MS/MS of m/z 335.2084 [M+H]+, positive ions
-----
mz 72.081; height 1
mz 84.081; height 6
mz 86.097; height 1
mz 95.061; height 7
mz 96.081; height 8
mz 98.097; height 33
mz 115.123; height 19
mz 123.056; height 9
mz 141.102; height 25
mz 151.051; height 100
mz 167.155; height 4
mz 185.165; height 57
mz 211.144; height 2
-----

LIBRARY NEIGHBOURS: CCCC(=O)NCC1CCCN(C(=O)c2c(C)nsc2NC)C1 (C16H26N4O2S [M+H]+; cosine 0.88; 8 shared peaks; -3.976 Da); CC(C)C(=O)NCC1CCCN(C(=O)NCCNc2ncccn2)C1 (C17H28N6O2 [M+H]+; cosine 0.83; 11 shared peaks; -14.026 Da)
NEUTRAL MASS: 334.2005
CANDIDATE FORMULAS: C10H26N10OS (-0.2 ppm), C17H26N4O3 (+1.9 ppm), C12H26F4N4O2 (+5.8 ppm), C17H26F4N2 (-6.2 ppm), C12H24F2N8O (-8.9 ppm); 21 CHNOPSFCl formulas within 10 ppm
FORMULA: C17H26N4O3
FRAGMENTS: 185.165 C10H21N2O+; 151.051 C7H7N2O2+; 141.102 C7H13N2O+; 115.123 C6H15N2+; 98.097 C6H12N+
SMILES: CC(C)C(=O)NCC1CCCN(C(=O)Nc2cccn(C)c2=O)C1
INSTRUMENT: Bruker timsTOF Pro 2
COLLISION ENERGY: 40 eV
CCS: 179.2
